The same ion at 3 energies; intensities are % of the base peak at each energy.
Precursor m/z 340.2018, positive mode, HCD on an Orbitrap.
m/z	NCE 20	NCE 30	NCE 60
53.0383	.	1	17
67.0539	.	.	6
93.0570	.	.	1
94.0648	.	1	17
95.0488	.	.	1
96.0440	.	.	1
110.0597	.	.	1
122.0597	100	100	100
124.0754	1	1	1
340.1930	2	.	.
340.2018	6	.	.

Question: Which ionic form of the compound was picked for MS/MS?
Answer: [M+H]+
Question: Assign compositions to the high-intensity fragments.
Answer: 122.0597 C7H8NO+; 94.0648 C6H8N+; 53.0383 C4H5+
Question: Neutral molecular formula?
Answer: C20H25N3O2
Question: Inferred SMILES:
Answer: COc1ccc(CN2CCN(C(=O)CCc3ccccc3)CC2)cn1
Question: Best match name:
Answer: 1-{4-[(6-METHOXYPYRIDIN-3-YL)METHYL]PIPERAZIN-1-YL}-3-PHENYLPROPAN-1-ONE
